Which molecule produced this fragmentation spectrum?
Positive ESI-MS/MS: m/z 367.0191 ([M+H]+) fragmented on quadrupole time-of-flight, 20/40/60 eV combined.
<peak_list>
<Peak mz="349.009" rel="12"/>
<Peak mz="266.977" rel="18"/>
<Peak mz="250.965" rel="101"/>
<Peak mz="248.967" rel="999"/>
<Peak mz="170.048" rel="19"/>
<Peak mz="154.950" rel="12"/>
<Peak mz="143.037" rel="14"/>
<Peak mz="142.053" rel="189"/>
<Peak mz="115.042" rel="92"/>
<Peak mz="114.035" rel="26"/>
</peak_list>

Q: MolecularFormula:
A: C17H11BrN4O
Q: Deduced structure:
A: N#Cc1ccc(NC(=O)c2ccn(-c3cccc(Br)c3)n2)cc1
